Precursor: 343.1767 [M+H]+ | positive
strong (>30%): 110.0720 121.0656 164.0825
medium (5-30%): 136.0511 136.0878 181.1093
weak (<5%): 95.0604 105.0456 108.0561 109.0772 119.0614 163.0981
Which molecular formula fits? C18H22N4O3. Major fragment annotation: 181.1093 C8H13N4O+, 164.0825 C8H10N3O+, 136.0878 C7H10N3+, 136.0511 C6H6N3O+, 121.0656 C8H9O+, 110.0720 C5H8N3+, 108.0561 C5H6N3+. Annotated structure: COc1ccc(CCC(=O)NC2CCN(c3cnn(C)c3)C2=O)cc1. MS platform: Bruker timsTOF Pro 2. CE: 40 eV. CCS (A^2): 179.4.
